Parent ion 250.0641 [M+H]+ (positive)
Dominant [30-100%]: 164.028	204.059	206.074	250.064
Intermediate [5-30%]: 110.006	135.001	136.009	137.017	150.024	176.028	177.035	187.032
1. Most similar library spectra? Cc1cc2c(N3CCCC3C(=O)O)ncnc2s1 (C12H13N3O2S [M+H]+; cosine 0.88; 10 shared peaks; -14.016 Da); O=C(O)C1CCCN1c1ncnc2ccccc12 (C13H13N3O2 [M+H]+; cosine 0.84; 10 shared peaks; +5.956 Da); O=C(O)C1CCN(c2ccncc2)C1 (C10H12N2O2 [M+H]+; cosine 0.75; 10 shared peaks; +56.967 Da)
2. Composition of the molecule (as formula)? C11H11N3O2S
3. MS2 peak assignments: 206.074 C10H12N3S+, 204.059 C10H10N3S+, 176.028 C8H6N3S+, 164.028 C7H6N3S+, 137.017 C6H5N2S+
4. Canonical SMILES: O=C(O)C1CCCN1c1ncnc2sccc12
5. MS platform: Orbitrap ID-X, MSn scans merged into one pseudo-MS2
6. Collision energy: stepped or merged NCE 20/40/45/60
